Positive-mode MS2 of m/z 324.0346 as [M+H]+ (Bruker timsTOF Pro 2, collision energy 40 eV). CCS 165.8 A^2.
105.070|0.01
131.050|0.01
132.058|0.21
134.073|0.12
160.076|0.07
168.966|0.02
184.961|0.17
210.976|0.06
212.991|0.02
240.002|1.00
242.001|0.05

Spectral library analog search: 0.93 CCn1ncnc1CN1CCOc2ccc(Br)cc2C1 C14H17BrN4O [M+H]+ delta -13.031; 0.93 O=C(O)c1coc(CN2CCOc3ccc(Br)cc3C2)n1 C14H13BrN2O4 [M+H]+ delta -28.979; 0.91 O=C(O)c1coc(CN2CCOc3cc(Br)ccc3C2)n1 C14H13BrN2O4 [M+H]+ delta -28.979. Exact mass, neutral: 323.0269. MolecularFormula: C13H14BrN3O2. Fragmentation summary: 240.002 C10H11BrNO+; 184.961 C7H6BrO+; 160.076 C10H10NO+; 134.073 C7H8N3+; 132.058 C7H6N3+. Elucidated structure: Cc1nnc(CN2CCOc3ccc(Br)cc3C2)o1.
